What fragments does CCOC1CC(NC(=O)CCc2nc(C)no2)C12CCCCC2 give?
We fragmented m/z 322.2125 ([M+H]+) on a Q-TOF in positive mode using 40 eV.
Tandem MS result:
93.0701 100
79.0542 98
121.1016 68
139.0507 60
77.0386 32
138.1280 28
95.0857 20
67.0544 16
81.0697 16
91.0542 14
85.0648 9
68.0496 8
111.0558 4
105.0705 4
69.0696 4
83.0244 3
Ion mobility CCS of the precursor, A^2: 179.4
